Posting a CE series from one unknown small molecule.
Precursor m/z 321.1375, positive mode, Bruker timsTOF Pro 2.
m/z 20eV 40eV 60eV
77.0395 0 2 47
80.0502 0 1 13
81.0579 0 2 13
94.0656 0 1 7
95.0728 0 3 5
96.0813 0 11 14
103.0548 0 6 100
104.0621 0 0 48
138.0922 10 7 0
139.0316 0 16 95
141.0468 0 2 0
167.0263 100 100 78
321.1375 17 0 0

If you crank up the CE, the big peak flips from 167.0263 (C9H8ClO+) to 103.0548 (C8H7+).
Q: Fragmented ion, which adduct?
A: [M+H]+
Q: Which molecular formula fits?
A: C17H21ClN2O2
Q: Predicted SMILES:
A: Cc1cc(Cl)c(C(=O)NC(C)Cc2c(C)noc2C)cc1C
